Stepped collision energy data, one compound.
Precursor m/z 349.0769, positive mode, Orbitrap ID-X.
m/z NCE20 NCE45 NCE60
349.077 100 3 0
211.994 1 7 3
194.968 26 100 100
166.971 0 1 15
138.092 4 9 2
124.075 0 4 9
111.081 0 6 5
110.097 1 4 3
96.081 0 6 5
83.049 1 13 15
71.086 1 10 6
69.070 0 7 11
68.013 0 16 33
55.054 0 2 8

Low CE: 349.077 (C17H18ClN2O2S+) most intense. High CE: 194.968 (C9H4ClOS+) most intense.
How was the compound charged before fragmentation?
[M+H]+
Assigned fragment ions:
194.968 C9H4ClOS+; 166.971 C8H4ClS+; 83.049 C5H7O+; 71.086 C5H11+; 69.070 C5H9+; 68.013 C3H2NO+
So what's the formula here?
C17H17ClN2O2S
SMILES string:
CC1(C)CC(=O)CC(=NNC(=O)c2sc3ccccc3c2Cl)C1
